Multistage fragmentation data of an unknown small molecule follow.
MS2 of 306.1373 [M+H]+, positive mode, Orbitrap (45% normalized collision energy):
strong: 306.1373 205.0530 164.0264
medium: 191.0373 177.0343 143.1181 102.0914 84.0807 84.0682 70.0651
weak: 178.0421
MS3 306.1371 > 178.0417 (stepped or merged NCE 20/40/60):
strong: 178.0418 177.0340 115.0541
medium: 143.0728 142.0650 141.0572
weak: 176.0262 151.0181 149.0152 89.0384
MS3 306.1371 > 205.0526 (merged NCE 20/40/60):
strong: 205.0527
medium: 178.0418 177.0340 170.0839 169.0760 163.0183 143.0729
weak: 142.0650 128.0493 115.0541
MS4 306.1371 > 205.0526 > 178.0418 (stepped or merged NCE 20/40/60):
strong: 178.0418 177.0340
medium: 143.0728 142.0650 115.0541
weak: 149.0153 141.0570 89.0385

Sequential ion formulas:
C16H21ClN3O+ -(C5H11NO)-> C11H10ClN2+ -(CHN)-> C10H9ClN+
Which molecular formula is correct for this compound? C16H20ClN3O. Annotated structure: OCCCN1CCN(c2ccnc3cc(Cl)ccc23)CC1.
